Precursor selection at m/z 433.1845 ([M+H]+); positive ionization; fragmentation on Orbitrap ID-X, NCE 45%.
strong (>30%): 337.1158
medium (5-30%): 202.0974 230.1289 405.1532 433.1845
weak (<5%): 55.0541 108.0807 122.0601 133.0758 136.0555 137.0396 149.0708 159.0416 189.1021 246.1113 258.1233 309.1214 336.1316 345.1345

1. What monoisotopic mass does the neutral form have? 432.1773
2. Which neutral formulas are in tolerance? C22H23F3N4O2 (-0.2 ppm), C24H29FO4S (+0.4 ppm), C19H24F4N4O3 (-2.8 ppm), C22H35Cl2O2P (+4.7 ppm); 85 CHNOPSFCl formulas within 5 ppm
3. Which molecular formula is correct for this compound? C22H23F3N4O2
4. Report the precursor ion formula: C22H24F3N4O2+
5. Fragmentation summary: 405.1532 C20H20F3N4O2+; 230.1289 C13H16N3O+; 202.0974 C11H12N3O+; 149.0708 C8H9N2O+; 55.0541 C4H7+
6. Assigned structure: C(=O)(Cn1c(C)cc(-c2nnc(C3CCC3)o2)c1C)NCc1ccccc1C(F)(F)F
